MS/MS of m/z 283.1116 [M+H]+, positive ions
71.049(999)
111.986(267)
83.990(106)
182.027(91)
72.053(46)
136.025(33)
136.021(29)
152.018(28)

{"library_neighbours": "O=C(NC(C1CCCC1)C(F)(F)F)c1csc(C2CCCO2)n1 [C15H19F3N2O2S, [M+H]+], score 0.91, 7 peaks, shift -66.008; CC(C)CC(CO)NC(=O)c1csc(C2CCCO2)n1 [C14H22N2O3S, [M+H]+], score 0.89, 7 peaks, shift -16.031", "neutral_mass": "282.1038", "formula": "C13H18N2O3S", "fragments": "182.027 C8H8NO2S+; 111.986 C4H2NOS+; 83.990 C3H2NS+; 71.049 C4H7O+", "groups": "amide, methoxy, pyrrolidine, thiazole", "name": "4-[(3R)-3-methoxypyrrolidine-1-carbonyl]-2-(oxolan-2-yl)-1,3-thiazole", "smiles": "COC1CCN(C(=O)c2csc(C3CCCO3)n2)C1", "instrument": "Bruker timsTOF Pro 2", "collision_energy": "60 eV", "ccs": "163.0"}
